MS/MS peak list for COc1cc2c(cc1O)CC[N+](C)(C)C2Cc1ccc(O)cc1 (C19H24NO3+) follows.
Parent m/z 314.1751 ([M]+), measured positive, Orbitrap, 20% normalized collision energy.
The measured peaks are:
No.	peak_mz	height [%]
1	58.0650	22
2	107.0490	4
3	269.1172	15
4	271.1328	3
5	314.1748	100
